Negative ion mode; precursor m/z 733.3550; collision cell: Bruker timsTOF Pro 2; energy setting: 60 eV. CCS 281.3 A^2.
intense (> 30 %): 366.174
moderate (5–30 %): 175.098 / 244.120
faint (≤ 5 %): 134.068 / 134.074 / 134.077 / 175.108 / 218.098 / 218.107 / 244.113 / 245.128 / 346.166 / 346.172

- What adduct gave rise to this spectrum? [2M-H]-
- Which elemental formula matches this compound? C20H22FN5O
- Identify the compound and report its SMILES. C1C(NC(=O)c2cc(-c3c(C)nn(C)c3C)n[nH]2)CC1c1ccccc1F
